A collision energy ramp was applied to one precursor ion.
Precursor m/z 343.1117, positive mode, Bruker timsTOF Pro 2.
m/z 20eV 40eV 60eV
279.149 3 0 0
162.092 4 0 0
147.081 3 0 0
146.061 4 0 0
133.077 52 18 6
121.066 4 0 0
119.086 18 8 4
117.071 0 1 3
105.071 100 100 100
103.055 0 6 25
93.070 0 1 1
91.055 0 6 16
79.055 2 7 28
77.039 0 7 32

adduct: [M+H]+
fragments: 133.077 C8H9N2+; 105.071 C8H9+; 103.055 C8H7+; 91.055 C7H7+; 79.055 C6H7+; 77.039 C6H5+
formula: C18H18N2O3S
smiles: Cc1ccc(-c2noc(CS(=O)(=O)Cc3cccc(C)c3)n2)cc1
name: 3-(4-methylphenyl)-5-{[(3-methylphenyl)methanesulfonyl]methyl}-1,2,4-oxadiazole
